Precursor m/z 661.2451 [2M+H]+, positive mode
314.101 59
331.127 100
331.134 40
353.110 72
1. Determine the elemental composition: C18H16F2N2O2
2. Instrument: Bruker timsTOF Pro 2
3. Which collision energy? 40 eV
4. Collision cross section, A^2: 247.8
